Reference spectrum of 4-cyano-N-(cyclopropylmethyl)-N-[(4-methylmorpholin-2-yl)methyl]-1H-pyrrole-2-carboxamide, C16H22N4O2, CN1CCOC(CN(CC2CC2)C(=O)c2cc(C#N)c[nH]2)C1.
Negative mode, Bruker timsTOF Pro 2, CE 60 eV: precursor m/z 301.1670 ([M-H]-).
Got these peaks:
add_peak(90.023, 984) add_peak(91.030, 1000) add_peak(117.046, 56) add_peak(118.017, 72) add_peak(129.044, 40) add_peak(129.047, 20) add_peak(158.038, 33) add_peak(172.050, 23) add_peak(188.083, 23)
CCS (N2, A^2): 177.9
